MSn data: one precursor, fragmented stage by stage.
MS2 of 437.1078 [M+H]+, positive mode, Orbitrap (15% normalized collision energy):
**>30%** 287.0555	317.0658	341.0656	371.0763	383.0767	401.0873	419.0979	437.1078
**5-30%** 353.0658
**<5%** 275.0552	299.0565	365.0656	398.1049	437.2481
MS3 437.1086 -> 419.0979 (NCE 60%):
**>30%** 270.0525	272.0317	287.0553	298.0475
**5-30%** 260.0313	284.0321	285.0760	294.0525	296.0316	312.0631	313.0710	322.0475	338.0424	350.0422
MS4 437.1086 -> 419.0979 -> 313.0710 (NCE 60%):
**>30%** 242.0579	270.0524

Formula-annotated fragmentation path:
C20H21O11+ -(H2O)-> C20H19O10+ -(C3H6O4)-> C17H13O6+
Question: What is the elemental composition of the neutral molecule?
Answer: C20H20O11
Question: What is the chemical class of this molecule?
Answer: Organoheterocyclic compounds > Benzopyrans > 1-benzopyrans
Question: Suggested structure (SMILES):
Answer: COc1c(O)ccc2c(=O)c3c(O)c(C4OC(CO)C(O)C(O)C4O)c(O)cc3oc12
Question: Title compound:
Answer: Irisxanthone
